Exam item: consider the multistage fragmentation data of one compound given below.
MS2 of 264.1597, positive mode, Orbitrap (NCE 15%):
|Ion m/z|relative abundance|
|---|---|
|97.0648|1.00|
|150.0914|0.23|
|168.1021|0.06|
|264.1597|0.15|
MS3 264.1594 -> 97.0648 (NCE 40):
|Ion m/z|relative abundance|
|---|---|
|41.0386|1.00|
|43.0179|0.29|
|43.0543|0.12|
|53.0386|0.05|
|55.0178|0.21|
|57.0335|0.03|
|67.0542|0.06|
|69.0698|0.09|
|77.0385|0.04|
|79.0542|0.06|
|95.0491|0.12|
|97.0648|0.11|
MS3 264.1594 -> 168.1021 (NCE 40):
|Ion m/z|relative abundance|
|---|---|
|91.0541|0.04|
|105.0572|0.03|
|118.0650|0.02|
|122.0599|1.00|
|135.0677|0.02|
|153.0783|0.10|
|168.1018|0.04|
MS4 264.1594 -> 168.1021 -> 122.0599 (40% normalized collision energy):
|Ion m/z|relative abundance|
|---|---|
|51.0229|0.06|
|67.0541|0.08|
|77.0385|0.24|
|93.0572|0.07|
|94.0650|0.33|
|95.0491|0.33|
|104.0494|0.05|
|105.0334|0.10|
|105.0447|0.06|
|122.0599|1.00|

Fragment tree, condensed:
C15H22NO3+ -(C9H13NO2)-> C6H9O+
C15H22NO3+ -(C6H8O)-> C9H14NO2+ -(C2H6O)-> C7H8NO+
Adduct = [M+H]+
Formula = C15H21NO3
Smiles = COc1cc(CCO)ccc1NC(=O)C1CC1(C)C
